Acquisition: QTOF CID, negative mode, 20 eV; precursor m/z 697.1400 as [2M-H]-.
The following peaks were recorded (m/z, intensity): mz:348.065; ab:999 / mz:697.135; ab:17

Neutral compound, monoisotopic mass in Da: 349.0732. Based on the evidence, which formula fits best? C15H15N3O5S. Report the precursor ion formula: C30H29N6O10S2-.
